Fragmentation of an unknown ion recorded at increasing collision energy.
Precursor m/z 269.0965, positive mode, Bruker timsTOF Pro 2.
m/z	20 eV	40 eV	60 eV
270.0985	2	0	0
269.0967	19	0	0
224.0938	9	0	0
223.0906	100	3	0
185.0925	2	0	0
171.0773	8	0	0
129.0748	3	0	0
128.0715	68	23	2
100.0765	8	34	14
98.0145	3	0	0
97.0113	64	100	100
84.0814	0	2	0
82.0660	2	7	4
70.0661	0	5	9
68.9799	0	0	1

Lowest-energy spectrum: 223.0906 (C11H15N2OS+) on top. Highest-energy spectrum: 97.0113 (C5H5S+) on top.
Q: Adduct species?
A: [M+H]+
Q: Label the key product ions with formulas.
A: 223.0906 C11H15N2OS+; 128.0715 C6H10NO2+; 100.0765 C5H10NO+; 97.0113 C5H5S+
Q: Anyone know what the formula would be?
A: C12H16N2O3S
Q: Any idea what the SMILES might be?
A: O=C(CN1CCCC1C(=O)O)NCc1cccs1
